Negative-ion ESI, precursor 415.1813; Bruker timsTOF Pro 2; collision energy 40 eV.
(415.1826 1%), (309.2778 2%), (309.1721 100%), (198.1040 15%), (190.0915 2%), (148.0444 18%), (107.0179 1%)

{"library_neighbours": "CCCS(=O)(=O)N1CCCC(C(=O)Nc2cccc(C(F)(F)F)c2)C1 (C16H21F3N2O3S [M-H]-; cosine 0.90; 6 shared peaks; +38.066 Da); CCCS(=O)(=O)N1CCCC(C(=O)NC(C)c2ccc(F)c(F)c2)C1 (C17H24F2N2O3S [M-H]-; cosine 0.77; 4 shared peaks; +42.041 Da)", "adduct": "[M-H]-", "formula": "C21H28N4O3S", "precursor_ion": "C21H27N4O3S-", "smiles": "CCCS(=O)(=O)N1CCCC(C(=O)Nc2c3c(nn2-c2ccccc2)CCC3)C1"}
